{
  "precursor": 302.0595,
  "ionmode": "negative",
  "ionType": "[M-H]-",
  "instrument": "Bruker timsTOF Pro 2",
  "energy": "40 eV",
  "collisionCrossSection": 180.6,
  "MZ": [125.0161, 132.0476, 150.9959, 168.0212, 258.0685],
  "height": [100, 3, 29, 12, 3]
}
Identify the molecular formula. C16H14ClNO3
2D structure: Cc1c(NC(=O)Cc2ccc(Cl)cc2)cccc1C(=O)O
